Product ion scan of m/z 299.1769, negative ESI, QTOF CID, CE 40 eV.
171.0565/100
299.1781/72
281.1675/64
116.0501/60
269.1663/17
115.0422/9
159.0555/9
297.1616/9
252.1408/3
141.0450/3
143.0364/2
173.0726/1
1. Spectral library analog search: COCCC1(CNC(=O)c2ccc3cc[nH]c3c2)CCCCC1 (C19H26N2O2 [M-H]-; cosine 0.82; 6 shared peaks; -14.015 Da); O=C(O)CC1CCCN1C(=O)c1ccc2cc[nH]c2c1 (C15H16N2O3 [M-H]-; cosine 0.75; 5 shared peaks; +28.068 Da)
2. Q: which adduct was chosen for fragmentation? [M-H]-
3. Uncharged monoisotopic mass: 300.1838
4. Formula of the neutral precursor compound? C18H24N2O2
5. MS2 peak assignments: 281.1675 C18H21N2O-; 269.1663 C17H21N2O-; 252.1408 C17H18NO-; 171.0565 C10H7N2O-; 159.0555 C9H7N2O-; 116.0501 C8H6N-; 115.0422 C8H5N-
6. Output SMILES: O=C(NCC1(CCO)CCCCC1)c1ccc2cc[nH]c2c1
